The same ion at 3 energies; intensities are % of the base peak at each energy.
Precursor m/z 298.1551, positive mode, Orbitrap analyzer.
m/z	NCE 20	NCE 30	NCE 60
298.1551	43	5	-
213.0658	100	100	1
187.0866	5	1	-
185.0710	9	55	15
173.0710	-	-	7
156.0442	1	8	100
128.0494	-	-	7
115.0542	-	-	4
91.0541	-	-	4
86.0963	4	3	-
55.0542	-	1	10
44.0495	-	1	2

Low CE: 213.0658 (C12H9N2O2+) most intense. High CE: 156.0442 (C10H6NO+) most intense.
- Which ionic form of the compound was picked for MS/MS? [M+H]+
- Major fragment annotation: 213.0658 C12H9N2O2+, 185.0710 C11H9N2O+, 156.0442 C10H6NO+, 55.0542 C4H7+
- So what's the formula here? C17H19N3O2
- Tentative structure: CN(CC1CC1)C(=O)Cn1ccc(-c2ccccc2)nc1=O
